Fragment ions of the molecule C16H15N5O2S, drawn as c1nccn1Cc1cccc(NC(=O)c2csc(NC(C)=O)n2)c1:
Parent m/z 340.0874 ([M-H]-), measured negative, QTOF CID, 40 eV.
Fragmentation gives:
65.0156:5[C3HN2-] 67.0313:9[C3H3N2-] 70.9835:4 71.9921:4 81.9769:38[C3NS-] 83.0250:25 83.0276:7 99.0021:51[C3H3N2S-] 99.0054:8 107.0252:100 114.0028:6[C4H4NOS-] 118.0280:6[C7H4NO-] 130.0540:4 141.0120:83[C5H5N2OS-] 172.0876:13 196.0515:4 197.0820:46 198.0669:36[C11H8N3O-] 298.0744:23[C14H12N5OS-] 340.0834:7
CCS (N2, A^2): 190.1
